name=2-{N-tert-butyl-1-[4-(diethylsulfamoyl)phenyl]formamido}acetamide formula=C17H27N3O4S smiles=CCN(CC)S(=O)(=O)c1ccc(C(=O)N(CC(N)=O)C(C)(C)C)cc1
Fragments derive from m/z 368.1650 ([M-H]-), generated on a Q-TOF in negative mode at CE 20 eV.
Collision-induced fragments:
faint (up to 5%): m/z 140.9999, 298.1503
moderate (5 to 30%): m/z 268.0881, 294.0950
intense (over 30%): m/z 98.0133, 155.0828, 212.0748, 325.1607, 368.1658
CCS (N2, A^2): 187.6
